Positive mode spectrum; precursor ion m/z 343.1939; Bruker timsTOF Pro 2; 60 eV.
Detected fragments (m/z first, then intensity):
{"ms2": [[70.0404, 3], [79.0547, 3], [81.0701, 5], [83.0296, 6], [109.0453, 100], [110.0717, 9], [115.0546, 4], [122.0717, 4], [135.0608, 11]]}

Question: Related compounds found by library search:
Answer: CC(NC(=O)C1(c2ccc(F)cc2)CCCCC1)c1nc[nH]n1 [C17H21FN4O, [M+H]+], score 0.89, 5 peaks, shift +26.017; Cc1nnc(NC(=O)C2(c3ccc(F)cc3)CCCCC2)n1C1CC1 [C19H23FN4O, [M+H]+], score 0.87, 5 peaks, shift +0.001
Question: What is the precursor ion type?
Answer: [M+H]+
Question: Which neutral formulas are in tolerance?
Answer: C17H28FN2O2P (-1.8 ppm), C19H23FN4O (+3.0 ppm), C18H31ClN2S (-8.8 ppm), C13H28ClFN4O3 (+9.4 ppm); 40 CHNOPSFCl formulas within 10 ppm
Question: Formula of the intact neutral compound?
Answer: C19H23FN4O
Question: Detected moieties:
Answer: amide; benzene ring; aryl fluoride
Question: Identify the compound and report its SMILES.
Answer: O=C(NCc1nncn1C1CC1)C1(c2cccc(F)c2)CCCCC1
